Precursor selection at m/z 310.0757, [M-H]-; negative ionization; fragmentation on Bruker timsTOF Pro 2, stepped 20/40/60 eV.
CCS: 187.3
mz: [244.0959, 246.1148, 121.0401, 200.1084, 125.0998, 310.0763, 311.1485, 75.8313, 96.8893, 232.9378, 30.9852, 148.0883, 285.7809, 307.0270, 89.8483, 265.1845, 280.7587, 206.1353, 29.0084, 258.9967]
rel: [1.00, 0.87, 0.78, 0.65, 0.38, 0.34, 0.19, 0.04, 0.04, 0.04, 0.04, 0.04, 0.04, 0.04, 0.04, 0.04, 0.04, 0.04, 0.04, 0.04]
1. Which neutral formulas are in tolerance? C14H17NO5S (+0.7 ppm), C9H18ClF4N3S (-5.2 ppm), C12H14FN5O2S (-7.2 ppm), C10H10F5N5O (+7.8 ppm), C12H16F3NO3S (+8.6 ppm); 53 CHNOPSFCl formulas within 10 ppm
2. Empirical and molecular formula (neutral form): C14H17NO5S
3. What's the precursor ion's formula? C14H16NO5S-
4. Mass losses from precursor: O2S (sulfur dioxide) to 246.1148
5. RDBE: 7
6. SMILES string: O=C(O)c1cccc(CCNC(=O)C2CCS(=O)(=O)C2)c1
